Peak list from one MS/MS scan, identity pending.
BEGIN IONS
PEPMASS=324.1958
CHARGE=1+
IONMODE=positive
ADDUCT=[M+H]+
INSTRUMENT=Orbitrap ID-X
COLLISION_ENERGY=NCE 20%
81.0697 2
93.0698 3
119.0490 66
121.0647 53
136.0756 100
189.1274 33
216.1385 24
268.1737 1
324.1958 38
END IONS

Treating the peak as [M+H]+ leaves a neutral of 324.1958 - 1.0073 = 323.1885 Da.
5 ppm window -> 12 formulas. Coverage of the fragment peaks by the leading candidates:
C21H25NO2 0.0 ppm, 100%
C18H26FNO3 -3.6 ppm, 100%
C14H22FN7O +4.8 ppm, 100%
Tie-break: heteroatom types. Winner C21H25NO2 (0.0 ppm, RDBE 10); runner-up C18H26FNO3 needs more element kinds.
Taking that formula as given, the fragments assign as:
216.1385 C14H18NO+, loss of C7H8O
189.1274 C13H17O+, loss of C8H9NO
136.0756 C8H10NO+, loss of C13H16O
121.0647 C8H9O+, loss of C13H17NO
119.0490 C8H7O+, loss of C13H19NO
Pieces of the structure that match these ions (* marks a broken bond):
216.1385 *C1(CNC(=O)c2ccc(C)cc2)CCCC1
189.1274 *CC1(c2ccc(OC)cc2)CCCC1
136.0756 *NC(=O)c1ccc(C)cc1
121.0647 *C(=O)c1ccc(C)cc1
These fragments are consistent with N-((1-(4-methoxyphenyl)cyclopentyl)methyl)-4-methylbenzamide, C21H25NO2 (COc1ccc(C2(CNC(=O)c3ccc(C)cc3)CCCC2)cc1).
